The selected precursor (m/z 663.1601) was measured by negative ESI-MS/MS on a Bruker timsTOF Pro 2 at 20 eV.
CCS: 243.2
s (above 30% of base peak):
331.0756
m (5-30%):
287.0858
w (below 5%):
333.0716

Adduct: [2M-H]-
Neutral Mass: 332.0831
Formula: C16H16N2O4S
Precursor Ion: C32H31N4O8S2-
Smiles: COc1ccccc1C1CC1C(=O)NCc1nc(C(=O)O)cs1
